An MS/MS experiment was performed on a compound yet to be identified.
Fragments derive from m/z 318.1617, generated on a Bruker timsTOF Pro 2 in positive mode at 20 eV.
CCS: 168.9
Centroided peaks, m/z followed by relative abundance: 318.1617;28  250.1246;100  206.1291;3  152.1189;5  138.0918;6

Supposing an [M+H]+ ion, M works out to 318.1617 - 1.0073 = 317.1544 Da.
Considering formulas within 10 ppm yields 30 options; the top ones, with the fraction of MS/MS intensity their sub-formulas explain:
C10H20FN9S -0.7 ppm, 100%
C17H20FN3O2 +1.5 ppm, 100%
C14H21F2N3O3 -2.1 ppm, 100%
C20H19N3O +5.1 ppm, 100%
C12H18F3N7 -9.9 ppm, 100%
C17H20FN3O2 and C20H19N3O tie on the fragments. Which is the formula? C17H20FN3O2 (+1.5 ppm, RDBE 9).
Product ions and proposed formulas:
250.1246 C14H17FNO2+, loss of C3H4N2
206.1291 C11H16N3O+, loss of C6H5FO
138.0918 C8H12NO+, loss of C9H9FN2O
Conclusion: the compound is N1(C(=O)CCOc2ccc(F)cc2)CCCC1Cn1cccn1, formula C17H20FN3O2.
